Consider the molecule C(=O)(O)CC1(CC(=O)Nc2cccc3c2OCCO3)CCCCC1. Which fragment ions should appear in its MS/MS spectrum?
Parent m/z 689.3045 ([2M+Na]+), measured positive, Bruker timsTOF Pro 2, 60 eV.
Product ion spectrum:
171.0232: 0.03 / 185.0969: 0.13 / 205.0827: 0.06 / 205.0872: 0.29 / 356.1471: 1.00
